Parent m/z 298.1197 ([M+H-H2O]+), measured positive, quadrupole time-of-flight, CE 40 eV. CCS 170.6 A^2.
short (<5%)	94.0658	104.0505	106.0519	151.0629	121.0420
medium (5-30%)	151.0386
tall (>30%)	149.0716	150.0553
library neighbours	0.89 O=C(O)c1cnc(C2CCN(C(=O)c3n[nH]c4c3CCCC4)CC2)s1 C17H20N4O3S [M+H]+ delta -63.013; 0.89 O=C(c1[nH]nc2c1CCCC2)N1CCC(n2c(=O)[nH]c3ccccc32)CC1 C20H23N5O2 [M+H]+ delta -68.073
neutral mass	315.1219
candidate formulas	C13H18FN3O5 (-0.2 ppm), C9H14F5N7 (-0.3 ppm), C16H17N3O4 (+3.4 ppm), C10H19F2N3O6 (-3.8 ppm), C9H22FN5O2S2 (+9.8 ppm); 44 CHNOPSFCl formulas within 10 ppm
formula	C16H17N3O4
groups	carboxylic acid; amide; methoxy; benzene ring; pyrazole
name	2-methoxy-4-(4,5,6,7-tetrahydro-1H-indazole-3-amido)benzoic acid
smiles	COc1cc(NC(=O)c2n[nH]c3c2CCCC3)ccc1C(=O)O
